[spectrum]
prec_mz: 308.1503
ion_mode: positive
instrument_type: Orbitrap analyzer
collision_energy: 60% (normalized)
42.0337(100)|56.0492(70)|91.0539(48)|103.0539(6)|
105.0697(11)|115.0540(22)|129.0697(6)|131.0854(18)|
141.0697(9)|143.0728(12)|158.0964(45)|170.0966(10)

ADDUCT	[M+H]+
FORMULA	C17H17N5O
SMILES	c1ccc(C2(c3nc(-c4ccncn4)no3)CCNCC2)cc1
